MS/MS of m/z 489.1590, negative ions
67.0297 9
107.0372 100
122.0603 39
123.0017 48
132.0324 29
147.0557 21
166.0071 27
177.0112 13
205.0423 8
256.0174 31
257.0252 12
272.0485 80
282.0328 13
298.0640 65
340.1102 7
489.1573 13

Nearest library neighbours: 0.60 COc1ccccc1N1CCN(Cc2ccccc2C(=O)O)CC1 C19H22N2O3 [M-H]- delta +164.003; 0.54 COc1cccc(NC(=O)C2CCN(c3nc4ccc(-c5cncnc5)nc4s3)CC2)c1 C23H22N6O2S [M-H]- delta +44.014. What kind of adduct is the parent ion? [M-H]-. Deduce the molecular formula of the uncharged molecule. C26H26N4O4S. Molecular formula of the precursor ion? C26H25N4O4S-. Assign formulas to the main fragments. 298.0640 C15H12N3O2S-, 272.0485 C13H10N3O2S-, 123.0017 C5H3N2S-. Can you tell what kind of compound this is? Thienopyrimidines. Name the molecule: N-(3-METHOXYPHENYL)-1-[3-(3-METHOXYPHENYL)-4-OXO-3H,4H-THIENO[3,2-D]PYRIMIDIN-2-YL]PIPERIDINE-3-CARBOXAMIDE. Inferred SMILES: COc1cccc(NC(=O)C2CCCN(c3nc4ccsc4c(=O)n3-c3cccc(OC)c3)C2)c1. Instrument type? Orbitrap ID-X, MSn scans merged into one pseudo-MS2. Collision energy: NCE 20/40/45/60 merged.
